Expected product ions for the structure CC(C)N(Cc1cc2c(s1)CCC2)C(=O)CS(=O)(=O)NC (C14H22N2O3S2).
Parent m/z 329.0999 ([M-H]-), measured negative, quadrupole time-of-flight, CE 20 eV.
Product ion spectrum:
[86.024,5],[93.997,32] (CH4NO2S-),[108.011,4],[133.991,13] (C3H4NO3S-),[164.039,3] (C5H10NO3S-),[166.070,100] (C9H12NS-),[194.100,44] (C11H16NS-),[198.058,4],[234.095,10] (C13H16NOS-),[236.114,3],[251.121,19],[329.100,74] (C14H21N2O3S2-)
Ion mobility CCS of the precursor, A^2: 180.2
